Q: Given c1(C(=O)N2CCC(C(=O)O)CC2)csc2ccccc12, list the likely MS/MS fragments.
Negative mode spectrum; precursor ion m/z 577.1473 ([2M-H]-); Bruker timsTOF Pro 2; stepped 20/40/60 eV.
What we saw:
#m/z,rel_int,assignment
133.011,16.7,C8H5S-
162.013,3.5,C9H6OS-
226.069,2.7,C14H12NS-
244.079,7.6,C14H14NOS-
288.069,100.0,C15H14NO3S-
